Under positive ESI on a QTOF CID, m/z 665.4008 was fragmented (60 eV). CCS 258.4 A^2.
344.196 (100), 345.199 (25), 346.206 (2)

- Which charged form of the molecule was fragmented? [2M+Na]+
- What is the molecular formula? C17H27N3O3
